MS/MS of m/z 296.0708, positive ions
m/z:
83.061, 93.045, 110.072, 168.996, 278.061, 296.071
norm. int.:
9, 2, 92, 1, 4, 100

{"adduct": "[M+H]+", "candidate_formulas": "C13H9N7S (-1.7 ppm), C12H13N3O4S (+2.9 ppm), C8H17F3NO3PS (+5.6 ppm); 50 CHNOPSFCl formulas within 10 ppm", "formula": "C12H13N3O4S", "fragments": "278.061 C12H12N3O3S+, 110.072 C5H8N3+, 83.061 C4H7N2+", "smiles": "Cc1cc(NS(=O)(=O)c2cccc(C(=O)O)c2)n(C)n1", "name": "3-[(1,3-dimethyl-1H-pyrazol-5-yl)sulfamoyl]benzoic acid", "instrument": "Bruker timsTOF Pro 2", "collision_energy": "20/40/60 eV combined", "ccs": "163.7"}
